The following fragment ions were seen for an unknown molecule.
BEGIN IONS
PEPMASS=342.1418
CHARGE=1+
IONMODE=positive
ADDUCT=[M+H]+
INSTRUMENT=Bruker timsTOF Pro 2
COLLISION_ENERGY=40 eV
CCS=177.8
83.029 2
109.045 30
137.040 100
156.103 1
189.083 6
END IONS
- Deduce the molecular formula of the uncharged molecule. C19H17F2N3O
- Predicted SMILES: Cc1cc(F)ccc1C(=O)NCCc1ccn(-c2ccc(F)cc2)n1
